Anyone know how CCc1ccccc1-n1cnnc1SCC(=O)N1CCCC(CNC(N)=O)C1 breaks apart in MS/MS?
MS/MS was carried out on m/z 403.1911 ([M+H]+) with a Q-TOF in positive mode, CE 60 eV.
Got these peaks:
98.096:22 130.065:91 142.066:33 164.054:81 170.072:32 174.102:21 175.046:27 189.038:22 190.043:74 218.075:100 246.070:53
